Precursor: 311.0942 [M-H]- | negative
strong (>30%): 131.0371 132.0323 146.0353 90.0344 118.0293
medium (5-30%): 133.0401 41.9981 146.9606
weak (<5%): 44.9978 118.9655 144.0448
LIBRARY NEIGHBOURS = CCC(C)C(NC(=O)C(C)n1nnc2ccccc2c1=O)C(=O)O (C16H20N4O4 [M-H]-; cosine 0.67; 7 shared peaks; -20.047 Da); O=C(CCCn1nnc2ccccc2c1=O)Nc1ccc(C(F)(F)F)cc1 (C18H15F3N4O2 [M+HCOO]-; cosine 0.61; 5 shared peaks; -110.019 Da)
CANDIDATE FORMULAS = C11H14ClFN8 (+0.3 ppm), C16H13FN4O2 (-2.5 ppm), C10H18ClF5N2O (-4.2 ppm), C9H13FN10S (-4.7 ppm); 26 CHNOPSFCl formulas within 5 ppm
FORMULA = C16H13FN4O2
FRAGMENTS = 146.0353 C7H4N3O-, 118.0293 C7H4NO-, 90.0344 C6H4N-
SMILES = CC(C(=O)Nc1ccc(F)cc1)n1nnc2ccccc2c1=O
INSTRUMENT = Orbitrap ID-X
COLLISION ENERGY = NCE 60%
